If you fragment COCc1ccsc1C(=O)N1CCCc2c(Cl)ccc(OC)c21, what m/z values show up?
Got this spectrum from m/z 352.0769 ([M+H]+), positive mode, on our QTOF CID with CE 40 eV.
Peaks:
97.012:4[C5H5S+] 125.007:49[C6H5OS+] 155.017:10[C7H7O2S+] 194.038:6[C10H9ClNO+] 224.054:5[C14H10NS+] 225.060:7 228.058:3 231.999:16[C12H7ClNS+] 252.049:4[C15H10NOS+] 260.030:100[C14H11ClNS+] 288.025:16[C15H11ClNOS+] 320.051:4[C16H15ClNO2S+]
